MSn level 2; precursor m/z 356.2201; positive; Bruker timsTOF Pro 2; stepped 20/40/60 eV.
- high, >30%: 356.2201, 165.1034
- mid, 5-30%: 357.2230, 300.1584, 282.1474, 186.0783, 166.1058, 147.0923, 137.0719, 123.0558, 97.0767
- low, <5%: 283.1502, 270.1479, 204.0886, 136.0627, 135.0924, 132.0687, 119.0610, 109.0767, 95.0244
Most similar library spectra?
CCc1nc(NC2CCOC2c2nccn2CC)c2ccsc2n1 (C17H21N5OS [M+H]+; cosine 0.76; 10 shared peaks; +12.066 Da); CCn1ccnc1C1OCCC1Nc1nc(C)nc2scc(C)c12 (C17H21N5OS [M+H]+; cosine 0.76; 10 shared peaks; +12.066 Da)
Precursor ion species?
[M+H]+
Molecular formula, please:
C18H25N7O
What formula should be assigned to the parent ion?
C18H26N7O+
Losses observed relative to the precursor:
C4H8 (butene) to 300.1584
Structure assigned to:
1-tert-butyl-N-[(2S,3S)-2-(1-ethyl-1H-imidazol-2-yl)oxolan-3-yl]-1H-pyrazolo[3,4-d]pyrimidin-4-amine
What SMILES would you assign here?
CCn1ccnc1C1OCCC1Nc1ncnc2c1cnn2C(C)(C)C
